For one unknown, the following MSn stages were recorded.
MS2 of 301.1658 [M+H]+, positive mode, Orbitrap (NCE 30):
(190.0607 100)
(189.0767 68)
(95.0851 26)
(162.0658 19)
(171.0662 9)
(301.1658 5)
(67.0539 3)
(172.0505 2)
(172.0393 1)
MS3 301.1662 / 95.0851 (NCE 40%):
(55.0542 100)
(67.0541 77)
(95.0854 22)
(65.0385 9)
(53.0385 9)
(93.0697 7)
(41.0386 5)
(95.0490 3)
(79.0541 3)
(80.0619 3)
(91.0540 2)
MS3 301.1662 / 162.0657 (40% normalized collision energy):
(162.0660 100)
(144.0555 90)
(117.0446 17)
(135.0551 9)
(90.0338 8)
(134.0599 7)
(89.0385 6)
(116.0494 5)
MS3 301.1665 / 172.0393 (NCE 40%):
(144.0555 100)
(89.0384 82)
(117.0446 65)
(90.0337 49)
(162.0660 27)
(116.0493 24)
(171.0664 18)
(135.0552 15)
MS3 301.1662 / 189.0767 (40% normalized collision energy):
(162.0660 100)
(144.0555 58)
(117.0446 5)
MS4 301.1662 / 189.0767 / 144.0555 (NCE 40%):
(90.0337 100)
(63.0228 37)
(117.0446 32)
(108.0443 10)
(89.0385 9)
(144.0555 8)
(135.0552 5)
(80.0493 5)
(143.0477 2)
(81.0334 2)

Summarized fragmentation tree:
C16H21N4O2+, minus C9H10N4O2 gives C7H11+
C16H21N4O2+, minus C7H12O gives C9H9N4O+, minus CH3NO gives C8H6N3+
Best-fit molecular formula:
C16H20N4O2
Q: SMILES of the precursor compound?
O=C(NC1CCC(CO)CC1)c1ccc(-c2cn[nH]c2)cn1
